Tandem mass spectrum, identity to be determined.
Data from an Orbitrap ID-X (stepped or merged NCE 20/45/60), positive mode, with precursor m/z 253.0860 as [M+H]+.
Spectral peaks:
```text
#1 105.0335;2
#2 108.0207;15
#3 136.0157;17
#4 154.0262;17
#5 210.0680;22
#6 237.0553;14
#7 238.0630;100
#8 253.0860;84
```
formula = C16H12O3
smiles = COc1cccc2oc(-c3ccccc3)cc(=O)c12
name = 5-Methoxyflavone
